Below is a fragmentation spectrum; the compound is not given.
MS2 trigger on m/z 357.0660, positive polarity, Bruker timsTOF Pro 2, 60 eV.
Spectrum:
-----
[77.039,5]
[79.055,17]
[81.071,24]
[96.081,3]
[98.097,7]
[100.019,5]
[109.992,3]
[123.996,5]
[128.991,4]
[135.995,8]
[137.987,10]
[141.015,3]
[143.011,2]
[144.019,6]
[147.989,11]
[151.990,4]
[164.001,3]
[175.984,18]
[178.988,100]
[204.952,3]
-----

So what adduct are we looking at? [M+H]+. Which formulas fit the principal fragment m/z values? 204.952 C7H3ClFO2S+, 178.988 C7H3ClF3+, 144.019 C7H3F3+, 98.097 C6H12N+, 81.071 C6H9+, 77.039 C6H5+. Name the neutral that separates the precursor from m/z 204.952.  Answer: C6H14F2N2. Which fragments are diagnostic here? 77.039 = phenyl. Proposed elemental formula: C13H16ClF3N2O2S. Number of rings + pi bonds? 5. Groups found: primary amine; sulfonamide; benzene ring; trifluoromethyl; aryl chloride. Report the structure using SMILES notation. NC1CCCCC1NS(=O)(=O)c1c(Cl)cccc1C(F)(F)F.
